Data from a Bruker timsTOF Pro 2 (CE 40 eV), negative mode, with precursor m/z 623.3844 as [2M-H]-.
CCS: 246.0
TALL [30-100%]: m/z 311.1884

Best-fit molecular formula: C18H24N4O
